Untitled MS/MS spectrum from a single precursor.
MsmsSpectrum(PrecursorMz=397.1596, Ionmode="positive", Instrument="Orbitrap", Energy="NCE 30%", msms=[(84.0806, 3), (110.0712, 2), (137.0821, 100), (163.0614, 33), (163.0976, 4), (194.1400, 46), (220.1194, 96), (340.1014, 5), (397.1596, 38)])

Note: [M+H]+ assumed; M = 397.1596 - 1.0073 = 396.1523 Da.
For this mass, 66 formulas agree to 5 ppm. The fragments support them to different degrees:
C17H19F3N6O2 +0.4 ppm, 100%
C18H23F2N4O2P -0.9 ppm, 82%
C15H24N8OS2 +2.2 ppm, 100%
C14H20F4N6O3 -2.5 ppm, 98%
C12H20ClF3N10 +2.6 ppm, 100%
Tie-break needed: C17H19F3N6O2 = C15H24N8OS2 on fragment coverage. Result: C17H19F3N6O2 (+0.4 ppm, RDBE 10).
Taking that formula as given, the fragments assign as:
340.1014 C14H13F3N5O2+, loss of C3H7N
220.1194 C10H14N5O+, loss of C7H6F3NO
194.1400 C9H16N5+, loss of C8H4F3NO2
163.0976 C8H11N4+, loss of C9H9F3N2O2
163.0614 C7H7N4O+, loss of C10H13F3N2O
137.0821 C6H9N4+, loss of C11H11F3N2O2
84.0806 C5H10N+, loss of C12H10F3N5O2
Putative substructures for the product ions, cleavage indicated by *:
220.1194 *C(=O)Nc1cc(N2CCN(C)CC2)ncn1
194.1400 *Nc1cc(N2CCN(C)CC2)ncn1
163.0976 *c1cc(N2CCN(*)CC2)ncn1
84.0806 *CCN(C)CC*
Our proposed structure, CN1CCN(c2cc(NC(=O)Nc3ccc(OC(F)(F)F)cc3)ncn2)CC1, matches the formula C17H19F3N6O2.
